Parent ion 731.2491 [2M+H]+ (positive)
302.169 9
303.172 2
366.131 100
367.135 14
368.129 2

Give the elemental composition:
C17H23N3O2S2
What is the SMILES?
Cc1ccccc1CS(=O)(=O)Nc1nnc(CC2CCCCC2)s1
Best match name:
N-[5-(cyclohexylmethyl)-1,3,4-thiadiazol-2-yl]-1-(2-methylphenyl)methanesulfonamide
MS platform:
Bruker timsTOF Pro 2
Which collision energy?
20 eV
Collision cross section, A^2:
265.6
